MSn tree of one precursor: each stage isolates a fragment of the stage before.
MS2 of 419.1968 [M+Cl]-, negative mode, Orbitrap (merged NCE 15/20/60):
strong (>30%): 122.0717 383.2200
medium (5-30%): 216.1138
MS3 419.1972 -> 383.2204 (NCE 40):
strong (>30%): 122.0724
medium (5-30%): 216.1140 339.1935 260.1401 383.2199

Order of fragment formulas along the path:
C20H28ClN6O2- -(ClH)-> C20H27N6O2-
Question: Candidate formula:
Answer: C20H28N6O2
Question: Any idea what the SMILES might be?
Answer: CC1Cc2c(C(=O)N3CCC(n4nnc5c4CCCC5)CC3)n[nH]c2C(C)O1
